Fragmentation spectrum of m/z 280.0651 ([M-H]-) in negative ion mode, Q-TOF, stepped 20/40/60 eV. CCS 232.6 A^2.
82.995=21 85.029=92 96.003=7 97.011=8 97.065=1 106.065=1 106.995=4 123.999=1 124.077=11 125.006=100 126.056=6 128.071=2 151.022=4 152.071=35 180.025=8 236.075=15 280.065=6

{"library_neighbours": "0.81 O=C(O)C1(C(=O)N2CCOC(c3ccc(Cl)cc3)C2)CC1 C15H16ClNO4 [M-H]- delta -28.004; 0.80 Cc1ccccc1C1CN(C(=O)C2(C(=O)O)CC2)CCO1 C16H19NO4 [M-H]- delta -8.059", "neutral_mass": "281.0722", "candidate_formulas": "C13H15NO4S (+0.7 ppm), C11H12FN5OS (-8.1 ppm), C11H14F3NO2S (+9.4 ppm), C9H17ClN3O3P (+9.9 ppm); 31 CHNOPSFCl formulas within 10 ppm", "formula": "C13H15NO4S", "fragments": "236.075 C12H14NO2S-, 152.071 C8H10NO2-, 125.006 C6H5OS-, 85.029 C4H5O2-, 82.995 C4H3S-", "rdbe": "7", "smiles": "O=C(O)C1(C(=O)N2CCOC(c3cccs3)C2)CC1"}
